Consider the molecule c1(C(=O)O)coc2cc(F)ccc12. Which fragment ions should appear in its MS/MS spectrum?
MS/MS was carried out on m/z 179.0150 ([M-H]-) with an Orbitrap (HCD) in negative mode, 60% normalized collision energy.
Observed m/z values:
strong (>30%): 135.0246 [C8H4FO-] 65.0028 41.0029
medium (5-30%): 115.0185 [C8H3O-] 107.0298 [C7H4F-] 87.0235 [C7H3-]
weak (<5%): 89.0028 66.9985
